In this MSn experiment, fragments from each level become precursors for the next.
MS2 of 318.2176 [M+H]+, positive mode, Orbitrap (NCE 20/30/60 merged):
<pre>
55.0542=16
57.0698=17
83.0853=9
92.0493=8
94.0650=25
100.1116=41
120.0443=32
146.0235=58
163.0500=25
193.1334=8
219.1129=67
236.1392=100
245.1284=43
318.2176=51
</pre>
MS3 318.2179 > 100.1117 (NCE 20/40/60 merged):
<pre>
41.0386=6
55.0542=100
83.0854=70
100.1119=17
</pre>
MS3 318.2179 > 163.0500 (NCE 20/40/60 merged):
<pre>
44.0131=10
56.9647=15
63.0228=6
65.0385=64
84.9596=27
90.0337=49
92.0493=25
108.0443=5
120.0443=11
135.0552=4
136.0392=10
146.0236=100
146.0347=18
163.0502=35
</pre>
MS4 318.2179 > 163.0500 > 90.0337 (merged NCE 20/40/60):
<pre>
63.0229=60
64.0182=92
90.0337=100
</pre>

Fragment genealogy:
C18H28N3O2+ -(C12H14N2O2)-> C6H14N+
C18H28N3O2+ -(C10H21N)-> C8H7N2O2+ -(C2H3NO2)-> C6H4N+
- State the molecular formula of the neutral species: C18H27N3O2
- Suggested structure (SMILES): c1cc(NC(=O)NC2CCCCC2)cc(C(=O)NCCCC)c1
